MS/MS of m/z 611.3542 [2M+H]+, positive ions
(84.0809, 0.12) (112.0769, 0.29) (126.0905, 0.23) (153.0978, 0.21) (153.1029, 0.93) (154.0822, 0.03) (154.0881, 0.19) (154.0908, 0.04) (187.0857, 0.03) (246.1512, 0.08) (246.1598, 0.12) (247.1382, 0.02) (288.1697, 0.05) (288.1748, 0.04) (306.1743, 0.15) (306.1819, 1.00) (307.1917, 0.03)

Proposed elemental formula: C16H23N3O3
Can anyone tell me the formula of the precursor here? C32H47N6O6+
MS2 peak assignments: 306.1819 C16H24N3O3+; 288.1697 C16H22N3O2+; 246.1598 C14H20N3O+; 154.0881 C8H12NO2+; 153.1029 C8H13N2O+; 126.0905 C7H12NO+; 112.0769 C6H10NO+; 84.0809 C5H10N+
Substructures: amide; pyridine; piperidine
Structure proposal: CCCn1cc(NC(=O)C2CCCN(C(C)=O)C2)ccc1=O
MS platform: Bruker timsTOF Pro 2
Collision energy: 60 eV
Collision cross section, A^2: 273.0
